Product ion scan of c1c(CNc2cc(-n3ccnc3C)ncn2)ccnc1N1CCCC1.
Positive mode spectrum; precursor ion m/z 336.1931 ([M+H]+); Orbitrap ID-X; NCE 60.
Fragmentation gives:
over 30%: [162.1152]
5 to 30%: [161.1074; 83.0603; 133.0761; 336.1931]
up to 5%: [70.0651; 227.1292; 144.0809; 160.0997; 134.0965; 149.1075]
